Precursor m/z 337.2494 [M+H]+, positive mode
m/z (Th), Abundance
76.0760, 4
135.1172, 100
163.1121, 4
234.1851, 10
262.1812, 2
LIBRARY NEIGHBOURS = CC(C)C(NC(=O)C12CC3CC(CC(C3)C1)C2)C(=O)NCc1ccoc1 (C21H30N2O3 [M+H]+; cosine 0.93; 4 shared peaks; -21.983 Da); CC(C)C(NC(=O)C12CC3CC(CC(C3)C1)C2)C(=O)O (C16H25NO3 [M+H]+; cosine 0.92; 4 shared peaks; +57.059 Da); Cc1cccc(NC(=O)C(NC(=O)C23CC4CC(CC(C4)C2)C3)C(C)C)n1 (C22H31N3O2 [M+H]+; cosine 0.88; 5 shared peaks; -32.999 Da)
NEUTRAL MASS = 336.2413
FORMULA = C19H32N2O3
SMILES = CC(C)C(NC(=O)C12CC3CC(CC(C3)C1)C2)C(=O)NCCCO
INSTRUMENT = Bruker timsTOF Pro 2
COLLISION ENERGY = 40 eV
CCS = 186.7
